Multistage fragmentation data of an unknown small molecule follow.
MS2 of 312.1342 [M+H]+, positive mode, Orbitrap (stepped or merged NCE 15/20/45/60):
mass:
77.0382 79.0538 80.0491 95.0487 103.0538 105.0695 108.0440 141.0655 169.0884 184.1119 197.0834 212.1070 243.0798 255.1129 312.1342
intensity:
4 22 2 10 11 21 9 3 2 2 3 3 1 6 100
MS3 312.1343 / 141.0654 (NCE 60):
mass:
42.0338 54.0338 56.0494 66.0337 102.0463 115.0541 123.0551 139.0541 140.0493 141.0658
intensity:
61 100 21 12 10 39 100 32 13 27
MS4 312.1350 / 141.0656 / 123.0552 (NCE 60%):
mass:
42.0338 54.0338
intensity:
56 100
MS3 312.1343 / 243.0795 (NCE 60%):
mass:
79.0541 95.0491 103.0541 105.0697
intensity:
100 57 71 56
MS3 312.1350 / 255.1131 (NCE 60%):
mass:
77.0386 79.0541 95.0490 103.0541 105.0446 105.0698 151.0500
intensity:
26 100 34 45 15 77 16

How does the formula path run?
C17H18N3O3+, minus C2H3NO gives C15H15N2O2+
- Identify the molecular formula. C17H17N3O3
- In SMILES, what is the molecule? Cc1ccc(C)c(Oc2ccc(CN3C(=O)CNC3=O)cn2)c1
